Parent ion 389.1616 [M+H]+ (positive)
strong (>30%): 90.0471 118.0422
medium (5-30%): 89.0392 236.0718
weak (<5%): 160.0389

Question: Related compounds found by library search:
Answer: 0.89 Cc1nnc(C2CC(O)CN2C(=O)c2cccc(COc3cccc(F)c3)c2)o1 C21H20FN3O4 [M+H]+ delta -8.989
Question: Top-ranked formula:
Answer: C22H20N4O3
Question: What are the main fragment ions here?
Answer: 236.0718 C15H10NO2+, 90.0471 C7H6+, 89.0392 C7H5+
Question: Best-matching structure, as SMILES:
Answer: Cc1nnc(C2CCCN2C(=O)c2cccc(COc3cccc(C#N)c3)c2)o1
Question: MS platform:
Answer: Bruker timsTOF Pro 2
Question: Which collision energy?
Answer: 60 eV
Question: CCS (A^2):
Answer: 187.0
